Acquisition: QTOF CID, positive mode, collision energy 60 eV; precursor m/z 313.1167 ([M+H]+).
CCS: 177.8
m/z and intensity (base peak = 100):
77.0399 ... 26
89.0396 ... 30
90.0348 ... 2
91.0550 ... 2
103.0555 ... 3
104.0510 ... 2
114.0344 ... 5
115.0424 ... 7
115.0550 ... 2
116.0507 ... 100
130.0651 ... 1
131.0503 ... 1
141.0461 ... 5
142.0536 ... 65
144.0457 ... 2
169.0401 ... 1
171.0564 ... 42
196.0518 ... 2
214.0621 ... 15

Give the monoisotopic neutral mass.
312.1083
Any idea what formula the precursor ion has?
C13H13N8O2+
Anyone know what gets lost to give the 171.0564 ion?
C3H6N6O
What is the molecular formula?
C13H12N8O2
Structure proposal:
NC(=O)c1cc(C(=O)NCc2nnn[nH]2)nn1-c1ccccc1
